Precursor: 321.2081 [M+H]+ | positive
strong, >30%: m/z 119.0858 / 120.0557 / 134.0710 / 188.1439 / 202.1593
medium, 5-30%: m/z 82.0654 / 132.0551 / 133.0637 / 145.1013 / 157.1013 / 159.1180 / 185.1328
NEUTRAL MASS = 320.2001
CANDIDATE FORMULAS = C17H33FS2 (+0.2 ppm), C20H24N4 (+2.3 ppm), C18H34Cl2 (-9.2 ppm); 18 CHNOPSFCl formulas within 10 ppm
FORMULA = C20H24N4
PRECURSOR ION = C20H25N4+
SMILES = Cc1cccc(C2CCCCN2Cc2cnc3ncccn23)c1C
INSTRUMENT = Bruker timsTOF Pro 2
COLLISION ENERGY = 40 eV
CCS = 173.2
